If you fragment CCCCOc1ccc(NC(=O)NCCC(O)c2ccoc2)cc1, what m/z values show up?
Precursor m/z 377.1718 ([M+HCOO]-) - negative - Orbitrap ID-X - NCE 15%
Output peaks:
Mid: 41.9980, 44.0136, 377.1709. High: 44.9976, 166.0500, 331.1652.
